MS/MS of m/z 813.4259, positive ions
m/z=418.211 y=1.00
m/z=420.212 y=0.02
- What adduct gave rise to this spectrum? [2M+Na]+
- Based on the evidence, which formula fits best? C23H29N3O3
- Instrument: Bruker timsTOF Pro 2
- Collision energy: stepped 20/40/60 eV
- CCS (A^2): 284.4
